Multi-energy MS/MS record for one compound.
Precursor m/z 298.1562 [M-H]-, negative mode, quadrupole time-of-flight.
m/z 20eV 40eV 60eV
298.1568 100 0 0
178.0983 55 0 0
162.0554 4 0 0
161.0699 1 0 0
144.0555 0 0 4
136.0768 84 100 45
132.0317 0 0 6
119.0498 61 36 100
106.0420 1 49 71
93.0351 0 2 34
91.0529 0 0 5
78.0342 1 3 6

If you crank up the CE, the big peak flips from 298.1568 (C17H20N3O2-) to 119.0498 (C8H7O-).
Assigned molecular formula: C17H21N3O2. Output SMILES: CCC(NC(=O)NCCc1ccc(O)cc1)c1ccncc1. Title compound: 3-[2-(4-hydroxyphenyl)ethyl]-1-[1-(pyridin-4-yl)propyl]urea.
